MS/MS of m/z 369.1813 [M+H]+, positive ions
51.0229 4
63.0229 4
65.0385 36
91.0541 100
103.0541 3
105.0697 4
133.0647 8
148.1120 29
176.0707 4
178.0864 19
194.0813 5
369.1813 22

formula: C21H24N2O4
fragments: 194.0813 C10H12NO3+, 178.0864 C10H12NO2+, 176.0707 C10H10NO2+, 148.1120 C10H14N+, 133.0647 C9H9O+, 91.0541 C7H7+, 51.0229 C4H3+
class: Organic oxygen compounds > Organooxygen compounds > Ethers
smiles: CC1(C)OC(C(=O)NCc2ccccc2)C(C(=O)NCc2ccccc2)O1
instrument: Orbitrap ID-X, MSn scans merged into one pseudo-MS2
collision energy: stepped or merged NCE 20/30/40/60
